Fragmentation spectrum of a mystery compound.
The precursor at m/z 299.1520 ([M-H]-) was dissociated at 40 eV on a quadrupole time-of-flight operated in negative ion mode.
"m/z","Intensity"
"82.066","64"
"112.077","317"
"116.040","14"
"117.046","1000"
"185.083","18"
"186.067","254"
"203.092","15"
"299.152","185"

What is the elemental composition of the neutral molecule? C16H20N4O2. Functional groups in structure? amide; lactam; benzene ring; pyrazole. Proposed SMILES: O=C(NCCN1CCCCCC1=O)c1cccc2cn[nH]c12.
